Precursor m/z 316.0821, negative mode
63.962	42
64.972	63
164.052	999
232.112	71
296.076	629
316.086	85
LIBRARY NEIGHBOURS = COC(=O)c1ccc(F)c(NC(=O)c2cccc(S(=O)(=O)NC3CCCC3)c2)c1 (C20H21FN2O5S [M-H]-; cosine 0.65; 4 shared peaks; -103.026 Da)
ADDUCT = [M-H]-
CANDIDATE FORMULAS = C11H16ClN5O4 (+0.9 ppm), C14H17F2NO3S (-1.1 ppm), C10H24NO4PS2 (+3.0 ppm), C14H14F3NO4 (+5.9 ppm), C11H19Cl2F2N3O (+6.5 ppm); 57 CHNOPSFCl formulas within 10 ppm
FORMULA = C14H17F2NO3S
NEUTRAL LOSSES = FH (hydrogen fluoride) to 296.076
GROUPS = amide, sulfone, benzene ring, aryl fluoride
SMILES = Fc1ccc(F)c(CCC(=O)NCC2CCS(=O)(=O)C2)c1
INSTRUMENT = Bruker timsTOF Pro 2
COLLISION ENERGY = 20 eV
CCS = 170.7
